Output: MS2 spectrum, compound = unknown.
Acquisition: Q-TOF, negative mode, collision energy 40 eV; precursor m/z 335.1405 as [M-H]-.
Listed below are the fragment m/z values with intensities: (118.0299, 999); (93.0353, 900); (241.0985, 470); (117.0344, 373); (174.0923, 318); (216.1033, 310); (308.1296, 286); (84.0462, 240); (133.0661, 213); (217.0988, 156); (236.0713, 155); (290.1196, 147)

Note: [M-H]- assumed; M = 335.1405 + 1.0073 = 336.1478 Da.
Got 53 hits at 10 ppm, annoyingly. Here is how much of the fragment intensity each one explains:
C13H20N8OS -0.9 ppm, 100%
C20H20N2O3 +1.1 ppm, 100%
C10H18F2N8O3 +2.3 ppm, 100%
C15H21ClN6O +3.7 ppm, 100%
C14H21N6O2P +4.2 ppm, 100%
Equal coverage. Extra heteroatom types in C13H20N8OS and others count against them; C20H20N2O3 stands (+1.1 ppm, RDBE 12).
The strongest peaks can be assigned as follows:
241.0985 C14H13N2O2-, loss of C6H6O
174.0923 C11H12NO-, loss of C9H7NO2
118.0299 C7H4NO-, loss of C13H15NO2
117.0344 C8H5O-, loss of C12H14N2O2
93.0353 C6H5O-, loss of C14H14N2O2
Fragment-to-structure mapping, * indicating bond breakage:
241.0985 *CC(*)NC(=O)c1cccc(CN2CCCC2=O)c1
174.0923 *c1cccc(CN2CCCC2=O)c1
118.0299 *NC(=O)c1cccc(*)c1
117.0344 *C1COc2ccccc21
Result: N-(2,3-dihydro-1-benzofuran-3-yl)-3-[(2-oxopyrrolidin-1-yl)methyl]benzamide | C20H20N2O3 | O=C(NC1COc2ccccc21)c1cccc(CN2CCCC2=O)c1
